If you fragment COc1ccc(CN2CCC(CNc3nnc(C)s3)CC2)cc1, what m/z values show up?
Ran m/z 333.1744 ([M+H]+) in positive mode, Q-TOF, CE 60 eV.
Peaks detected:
m/z 121.0656 = 100 <C8H9O+>; 106.0419 = 5; 91.0549 = 12 <C7H7+>; 78.0470 = 11 <C6H6+>; 77.0395 = 15 <C6H5+>
CCS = 253.6
